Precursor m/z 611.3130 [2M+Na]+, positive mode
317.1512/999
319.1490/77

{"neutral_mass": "294.1613", "formula": "C12H26N2O4S", "instrument": "Bruker timsTOF Pro 2", "collision_energy": "20/40/60 eV combined", "ccs": "237.2"}
